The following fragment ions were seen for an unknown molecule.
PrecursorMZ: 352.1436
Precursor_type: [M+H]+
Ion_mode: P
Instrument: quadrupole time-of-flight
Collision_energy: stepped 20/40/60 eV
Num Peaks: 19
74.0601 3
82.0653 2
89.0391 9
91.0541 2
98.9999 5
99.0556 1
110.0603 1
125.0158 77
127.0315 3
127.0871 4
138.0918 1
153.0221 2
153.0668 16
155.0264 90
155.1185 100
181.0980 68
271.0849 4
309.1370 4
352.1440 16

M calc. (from [M+H]+): 352.1436 - 1.0073 = 351.1363 Da
Within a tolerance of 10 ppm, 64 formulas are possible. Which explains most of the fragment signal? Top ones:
C13H23FN3O5P +1.1 ppm, 99%
C12H19F2N5O5 +2.6 ppm, 99%
C17H22ClN3O3 +3.9 ppm, 100%
C16H22N3O4P +4.4 ppm, 100%
C16H22N3O4P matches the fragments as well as C17H22ClN3O3; still, the formula is C17H22ClN3O3 (+3.9 ppm, RDBE 8).
So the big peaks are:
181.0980 C9H13N2O2+, loss of C8H10ClNO
155.1185 C8H15N2O+, loss of C9H8ClNO2
155.0264 C8H8ClO+, loss of C9H15N3O2
153.0668 C7H9N2O2+, loss of C10H14ClNO
125.0158 C7H6Cl+, loss of C10H17N3O3; chlorobenzyl
The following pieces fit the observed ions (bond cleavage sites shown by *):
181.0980 *C(=O)N1CC(NC(=O)C2CCC2)C1
155.1185 *N1CC(NC(=O)C2CCC2)C1
155.0264 *Cc1ccc(Cl)cc1OC
125.0158 *Cc1ccc(Cl)cc1*
Verdict: COc1cc(Cl)ccc1CNC(=O)N1CC(NC(=O)C2CCC2)C1 (formula C17H22ClN3O3).
